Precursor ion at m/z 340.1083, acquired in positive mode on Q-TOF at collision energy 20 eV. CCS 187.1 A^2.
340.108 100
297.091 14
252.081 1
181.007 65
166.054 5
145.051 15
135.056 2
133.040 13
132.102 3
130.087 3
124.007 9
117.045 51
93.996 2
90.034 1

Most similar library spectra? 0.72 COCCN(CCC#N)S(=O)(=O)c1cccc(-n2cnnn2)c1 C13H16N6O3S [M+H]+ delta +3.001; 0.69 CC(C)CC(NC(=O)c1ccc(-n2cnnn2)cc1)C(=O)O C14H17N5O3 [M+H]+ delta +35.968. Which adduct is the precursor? [M+H]+. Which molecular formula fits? C13H17N5O4S. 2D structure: CCCN(CC(=O)OC)S(=O)(=O)c1ccc(-n2cnnn2)cc1.
